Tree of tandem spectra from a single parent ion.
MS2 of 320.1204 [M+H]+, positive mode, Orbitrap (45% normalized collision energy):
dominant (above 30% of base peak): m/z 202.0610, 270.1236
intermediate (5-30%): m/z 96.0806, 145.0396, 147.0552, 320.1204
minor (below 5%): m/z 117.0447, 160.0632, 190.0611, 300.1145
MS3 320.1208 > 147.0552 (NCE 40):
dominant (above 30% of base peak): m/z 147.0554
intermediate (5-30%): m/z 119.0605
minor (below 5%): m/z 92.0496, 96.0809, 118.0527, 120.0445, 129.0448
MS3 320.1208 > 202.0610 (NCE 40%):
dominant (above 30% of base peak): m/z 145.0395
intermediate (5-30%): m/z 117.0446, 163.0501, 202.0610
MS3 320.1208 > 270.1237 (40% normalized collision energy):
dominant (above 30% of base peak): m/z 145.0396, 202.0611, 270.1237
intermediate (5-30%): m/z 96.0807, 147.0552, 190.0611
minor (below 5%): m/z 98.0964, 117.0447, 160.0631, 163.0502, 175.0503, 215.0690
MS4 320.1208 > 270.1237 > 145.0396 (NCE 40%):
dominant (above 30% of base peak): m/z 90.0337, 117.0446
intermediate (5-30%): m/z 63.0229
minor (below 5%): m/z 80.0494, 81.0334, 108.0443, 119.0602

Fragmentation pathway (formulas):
C16H16F2N3O2+ -(C8H9F2NO)-> C8H7N2O+
C16H16F2N3O2+ -(C6H8F2)-> C10H8N3O2+
C16H16F2N3O2+ -(CF2)-> C15H16N3O2+ -(C7H11NO)-> C8H5N2O+
Question: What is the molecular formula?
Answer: C16H15F2N3O2
Question: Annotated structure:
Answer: c1cncc2c(=O)[nH]c(C(=O)N3CCC4(CC3)CC4(F)F)cc12
